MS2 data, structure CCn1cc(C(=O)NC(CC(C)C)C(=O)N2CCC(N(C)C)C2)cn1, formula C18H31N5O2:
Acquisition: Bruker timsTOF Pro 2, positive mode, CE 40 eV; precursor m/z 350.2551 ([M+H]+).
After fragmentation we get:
87.0924 (119, C4H11N2+), 95.0247 (107, C4H3N2O+), 115.1238 (171, C6H15N2+), 123.0559 (999, C6H7N2O+), 208.1450 (25, C11H18N3O+)
